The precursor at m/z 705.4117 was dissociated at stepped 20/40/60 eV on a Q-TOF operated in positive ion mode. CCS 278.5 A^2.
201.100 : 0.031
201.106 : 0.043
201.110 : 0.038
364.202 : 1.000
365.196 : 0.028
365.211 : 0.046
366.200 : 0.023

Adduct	[2M+Na]+
Neutral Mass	341.2103
Formula	C20H27N3O2
Smiles	COc1ccc(C(NC(=O)C2CCCCCC2)c2nccn2C)cc1
Name	N-[(4-methoxyphenyl)(1-methyl-1H-imidazol-2-yl)methyl]cycloheptanecarboxamide
